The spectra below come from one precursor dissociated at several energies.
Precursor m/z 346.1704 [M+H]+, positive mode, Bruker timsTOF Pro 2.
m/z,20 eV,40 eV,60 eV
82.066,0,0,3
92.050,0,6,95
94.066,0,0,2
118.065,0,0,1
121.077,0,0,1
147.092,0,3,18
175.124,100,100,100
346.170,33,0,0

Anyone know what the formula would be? C17H23N5OS
What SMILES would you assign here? C(C)(C)c1nnc(NC(=O)C2CCCCN2Cc2ccncc2)s1
